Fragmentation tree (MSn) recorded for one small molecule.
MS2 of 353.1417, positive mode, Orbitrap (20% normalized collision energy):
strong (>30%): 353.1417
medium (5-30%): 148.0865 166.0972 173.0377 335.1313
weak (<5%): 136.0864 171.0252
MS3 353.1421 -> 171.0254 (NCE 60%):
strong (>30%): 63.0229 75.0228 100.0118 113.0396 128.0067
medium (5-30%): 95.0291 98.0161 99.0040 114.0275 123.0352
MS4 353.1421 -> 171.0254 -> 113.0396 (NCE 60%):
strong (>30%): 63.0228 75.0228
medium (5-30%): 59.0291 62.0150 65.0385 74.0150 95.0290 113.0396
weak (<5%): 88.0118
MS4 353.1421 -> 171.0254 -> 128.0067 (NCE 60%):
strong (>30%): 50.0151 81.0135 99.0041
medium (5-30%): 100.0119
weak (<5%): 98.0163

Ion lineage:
C16H19F2N4O3+ -(C8H14N4O)-> C8H5F2O2+ -(C2H3O)-> C6H2F2O+
adduct: [M+H]+
formula: C16H18F2N4O3
smiles: C1CC(CNC(=O)c2c(F)ccc(OC)c2F)OC1c1n[nH]c(C)n1
